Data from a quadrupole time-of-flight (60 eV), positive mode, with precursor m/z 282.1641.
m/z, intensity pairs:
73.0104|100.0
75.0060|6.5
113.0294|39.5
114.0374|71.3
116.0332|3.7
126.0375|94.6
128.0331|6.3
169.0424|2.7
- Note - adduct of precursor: [M+H]+
- What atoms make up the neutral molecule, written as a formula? C14H23N3OS
- Output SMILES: c1(C)cnc(CCNC(=O)NCC2(CCC)CC2)s1
